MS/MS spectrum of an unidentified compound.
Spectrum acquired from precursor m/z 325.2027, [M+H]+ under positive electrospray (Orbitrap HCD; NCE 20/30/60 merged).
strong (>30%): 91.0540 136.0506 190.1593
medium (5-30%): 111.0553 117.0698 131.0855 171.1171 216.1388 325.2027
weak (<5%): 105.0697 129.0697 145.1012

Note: [M+H]+ assumed; M = 325.2027 - 1.0073 = 324.1954 Da.
Searched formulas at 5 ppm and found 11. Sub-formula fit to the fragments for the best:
C19H24N4O +1.3 ppm, 100%
C16H25FN4O2 -2.3 ppm, 100%
C17H29N2O2P -3.8 ppm, 71%
C18H29ClN2O -4.4 ppm, 66%
Candidate C19H24N4O preferred (+1.3 ppm, RDBE 10); candidates such as C16H25FN4O2 achieve the same coverage only with more heteroatom kinds.
Assigned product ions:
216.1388 C14H18NO+, loss of C5H7N3
190.1593 C13H20N+, loss of C6H5N3O
136.0506 C6H6N3O+, loss of C13H19N
131.0855 C10H11+, loss of C9H14N4O
117.0698 C9H9+, loss of C10H16N4O
111.0553 C5H7N2O+, loss of C14H18N2
91.0540 C7H7+, loss of C12H18N4O; benzyl/tropylium
Cleaved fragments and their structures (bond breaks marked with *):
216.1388 *C(=O)N1CCC(CCc2ccccc2)CC1
190.1593 *N1CCC(CCc2ccccc2)CC1
136.0506 *C(=O)Nc1ccnnc1C
117.0698 *C(*)CCc1ccccc1
Best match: N-(3-methylpyridazin-4-yl)-4-(2-phenylethyl)piperidine-1-carboxamide (C19H24N4O), SMILES Cc1nnccc1NC(=O)N1CCC(CCc2ccccc2)CC1
